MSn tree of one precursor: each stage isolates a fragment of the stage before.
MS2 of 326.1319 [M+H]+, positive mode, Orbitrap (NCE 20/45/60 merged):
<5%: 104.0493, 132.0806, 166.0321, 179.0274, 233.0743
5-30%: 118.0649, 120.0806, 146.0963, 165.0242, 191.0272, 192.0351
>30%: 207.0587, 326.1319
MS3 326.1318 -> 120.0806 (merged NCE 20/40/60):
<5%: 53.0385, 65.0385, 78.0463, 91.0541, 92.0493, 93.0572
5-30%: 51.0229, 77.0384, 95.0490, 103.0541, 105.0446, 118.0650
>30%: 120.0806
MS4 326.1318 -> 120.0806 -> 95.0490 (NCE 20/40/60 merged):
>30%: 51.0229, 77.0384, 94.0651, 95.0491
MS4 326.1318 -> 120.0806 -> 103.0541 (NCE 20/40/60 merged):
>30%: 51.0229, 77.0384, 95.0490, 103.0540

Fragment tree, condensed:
C18H20N3OS+ -(C10H10N2OS)-> C8H10N+ -(H3N)-> C8H7+
Which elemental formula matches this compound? C18H19N3OS. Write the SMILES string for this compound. C1CN(c2nc3c(OC)cccc3s2)CCN1c1ccccc1. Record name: 4-methoxy-2-(4-phenylpiperazin-1-yl)-1,3-benzothiazole.
